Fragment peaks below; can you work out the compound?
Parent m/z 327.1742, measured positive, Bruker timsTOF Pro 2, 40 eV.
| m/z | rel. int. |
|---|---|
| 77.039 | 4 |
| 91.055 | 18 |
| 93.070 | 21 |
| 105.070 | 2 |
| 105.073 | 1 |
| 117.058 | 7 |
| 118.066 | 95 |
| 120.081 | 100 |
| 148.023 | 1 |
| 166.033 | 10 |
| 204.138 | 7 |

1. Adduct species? [M+H]+
2. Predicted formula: C16H26N2O3S
3. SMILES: CC(C)NS(=O)(=O)Cc1ccccc1CNC(=O)C(C)(C)C
